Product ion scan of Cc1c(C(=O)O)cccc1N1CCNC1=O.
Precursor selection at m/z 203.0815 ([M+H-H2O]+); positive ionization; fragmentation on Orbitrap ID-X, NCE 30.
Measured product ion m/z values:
strong (>30%): 117.057 132.080 175.086 203.081
medium (5-30%): 105.070
